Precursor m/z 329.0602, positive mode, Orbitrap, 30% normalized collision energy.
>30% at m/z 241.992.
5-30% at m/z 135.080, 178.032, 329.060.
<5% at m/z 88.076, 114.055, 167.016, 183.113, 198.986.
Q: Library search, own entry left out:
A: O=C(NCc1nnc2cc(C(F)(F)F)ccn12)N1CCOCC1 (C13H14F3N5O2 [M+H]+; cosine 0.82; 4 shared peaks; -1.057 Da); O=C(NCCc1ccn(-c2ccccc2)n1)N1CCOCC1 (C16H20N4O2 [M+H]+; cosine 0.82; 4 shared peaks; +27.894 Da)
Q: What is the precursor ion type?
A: [M+H]+
Q: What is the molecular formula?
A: C12H17BrN4O2
Q: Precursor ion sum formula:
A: C12H18BrN4O2+
Q: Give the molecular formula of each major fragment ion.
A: 241.992 C8H9BrN3O+; 114.055 C5H8NO2+; 88.076 C4H10NO+
Q: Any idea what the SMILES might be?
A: C1CN(C(=O)N2CC(Cn3cc(Br)cn3)C2)CCO1
